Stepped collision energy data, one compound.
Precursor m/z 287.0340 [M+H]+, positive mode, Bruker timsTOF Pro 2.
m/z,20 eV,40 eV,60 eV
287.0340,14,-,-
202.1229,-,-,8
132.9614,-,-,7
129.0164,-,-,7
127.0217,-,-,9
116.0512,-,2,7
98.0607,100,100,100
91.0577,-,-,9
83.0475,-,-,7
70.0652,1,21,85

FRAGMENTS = 98.0607 C5H8NO+, 70.0652 C4H8N+
FORMULA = C12H12Cl2N2O2
SMILES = c1(Cl)ccc(NC(=O)C2CCCC(=O)N2)cc1Cl
NAME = (2R)-N-(3,4-dichlorophenyl)-6-oxopiperidine-2-carboxamide
